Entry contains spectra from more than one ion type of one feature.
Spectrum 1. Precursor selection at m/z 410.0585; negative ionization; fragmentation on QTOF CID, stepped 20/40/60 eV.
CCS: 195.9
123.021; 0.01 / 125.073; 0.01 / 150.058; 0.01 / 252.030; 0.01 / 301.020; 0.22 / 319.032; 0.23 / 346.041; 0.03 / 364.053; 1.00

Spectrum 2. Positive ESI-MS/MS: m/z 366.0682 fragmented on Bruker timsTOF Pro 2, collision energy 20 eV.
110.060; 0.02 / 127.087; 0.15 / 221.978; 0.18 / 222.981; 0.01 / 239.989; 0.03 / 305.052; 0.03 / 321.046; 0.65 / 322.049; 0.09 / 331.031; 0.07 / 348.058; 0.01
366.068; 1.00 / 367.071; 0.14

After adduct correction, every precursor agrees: 365.0603 from 410.0585 as [M+HCOO]-, 365.0609 from 366.0682 as [M+H]+.
- Which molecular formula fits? C16H16ClN3O3S
- Assign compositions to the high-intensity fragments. from the [M+HCOO]- precursor, 364.053 C16H15ClN3O3S-, 346.041 C16H13ClN3O2S-, 319.032 C15H12ClN2O2S-, 301.020 C15H10ClN2OS-
- In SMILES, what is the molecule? NC(=O)C1(O)CCCN(C(=O)c2csc(-c3cccc(Cl)c3)n2)C1
- Name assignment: 1-[2-(3-chlorophenyl)-1,3-thiazole-4-carbonyl]-3-hydroxypiperidine-3-carboxamide
